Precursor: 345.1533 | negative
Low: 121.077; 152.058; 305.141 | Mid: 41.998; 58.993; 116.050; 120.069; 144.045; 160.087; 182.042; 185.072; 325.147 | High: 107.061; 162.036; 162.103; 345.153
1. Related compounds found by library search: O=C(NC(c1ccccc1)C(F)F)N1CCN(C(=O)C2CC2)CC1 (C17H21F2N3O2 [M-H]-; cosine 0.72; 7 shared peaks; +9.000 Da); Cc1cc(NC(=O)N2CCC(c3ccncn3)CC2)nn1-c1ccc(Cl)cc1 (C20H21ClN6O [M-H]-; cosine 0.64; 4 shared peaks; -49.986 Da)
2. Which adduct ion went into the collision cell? [M-H]-
3. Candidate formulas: C18H20F2N4O (+0.2 ppm), C12H22N6O6 (+1.4 ppm), C17H27FO4S (-2.4 ppm), C14H27N4O2PS (+3.9 ppm), C11H17F3N10 (+4.6 ppm); 28 CHNOPSFCl formulas within 5 ppm
4. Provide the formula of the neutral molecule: C18H20F2N4O
5. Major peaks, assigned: 325.147 C18H18FN4O-; 182.042 C9H6F2NO-; 162.103 C9H12N3-; 162.036 C9H5FNO-; 144.045 C9H6NO-; 120.069 C7H8N2-; 107.061 C6H7N2-; 41.998 CNO-
6. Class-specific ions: 41.998 = cyanate
7. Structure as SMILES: O=C(NC(c1ccccc1)C(F)F)N1CCn2nc(C3CC3)cc2C1
8. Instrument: Orbitrap ID-X
9. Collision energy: stepped or merged NCE 20/30/60
